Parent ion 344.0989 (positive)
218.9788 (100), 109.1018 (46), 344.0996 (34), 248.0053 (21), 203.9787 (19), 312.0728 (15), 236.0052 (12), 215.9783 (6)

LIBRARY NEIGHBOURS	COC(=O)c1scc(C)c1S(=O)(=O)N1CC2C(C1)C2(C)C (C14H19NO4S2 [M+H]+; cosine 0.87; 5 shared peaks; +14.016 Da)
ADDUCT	[M+H]+
NEUTRAL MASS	343.0912
FORMULA	C15H21NO4S2
SMILES	COC(=O)c1scc(C)c1S(=O)(=O)NCCC1=CCCCC1
INSTRUMENT	Bruker timsTOF Pro 2
COLLISION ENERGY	20 eV
CCS	243.8
